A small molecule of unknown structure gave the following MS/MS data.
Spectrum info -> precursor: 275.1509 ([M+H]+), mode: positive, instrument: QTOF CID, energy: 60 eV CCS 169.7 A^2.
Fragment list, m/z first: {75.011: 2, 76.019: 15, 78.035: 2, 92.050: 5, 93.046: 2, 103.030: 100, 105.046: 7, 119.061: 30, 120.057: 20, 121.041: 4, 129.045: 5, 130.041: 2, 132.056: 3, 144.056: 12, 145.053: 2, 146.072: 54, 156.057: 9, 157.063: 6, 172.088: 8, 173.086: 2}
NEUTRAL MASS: 274.1430
PRECURSOR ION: C14H19N4O2+
FRAGMENTS: 146.072 C8H8N3+; 120.057 C6H6N3+; 119.061 C7H7N2+; 103.030 C6H3N2+; 76.019 C5H2N+
FORMULA: C14H18N4O2
RDBE: 8
GROUPS: amide, methoxy, nitrile, pyridine, piperazine
SMILES: N#Cc1ccnc(N2CCN(C(=O)CCOC)CC2)c1
